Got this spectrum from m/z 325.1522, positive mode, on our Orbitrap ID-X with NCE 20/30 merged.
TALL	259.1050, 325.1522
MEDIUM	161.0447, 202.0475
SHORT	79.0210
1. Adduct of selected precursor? [M+Na]+
2. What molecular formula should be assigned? C17H22N2O3
3. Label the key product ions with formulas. 259.1050 C12H16N2NaO3+; 202.0475 C9H9NNaO3+; 161.0447 C7H8NNaO2+
4. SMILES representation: COc1cn(CC(=O)NCC2CC3C=CC2C3)c(C)cc1=O
